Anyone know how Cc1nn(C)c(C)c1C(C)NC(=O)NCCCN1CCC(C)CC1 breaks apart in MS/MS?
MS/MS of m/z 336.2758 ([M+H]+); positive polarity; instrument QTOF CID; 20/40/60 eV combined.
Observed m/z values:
mz,intensity,formula
137.1083,100,C8H13N2+
183.1502,59,C10H19N2O+
336.2767,45,C18H34N5O+
111.0930,14,C6H11N2+
200.1768,5,C10H22N3O+
112.1130,4,C7H14N+
226.1923,4,C12H24N3O+
101.0721,2,C4H9N2O+
CCS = 183.0
